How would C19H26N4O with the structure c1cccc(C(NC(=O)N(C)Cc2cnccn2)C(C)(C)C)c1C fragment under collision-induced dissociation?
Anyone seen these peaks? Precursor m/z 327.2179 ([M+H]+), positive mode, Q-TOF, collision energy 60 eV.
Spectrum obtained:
77.0396 10; 79.0556 14; 81.0456 59; 83.0618 4; 91.0549 17; 93.0453 70; 95.0610 7; 103.0548 14; 105.0705 100; 117.0705 9; 119.0862 29; 124.0876 27
Ion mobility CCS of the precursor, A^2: 180.2
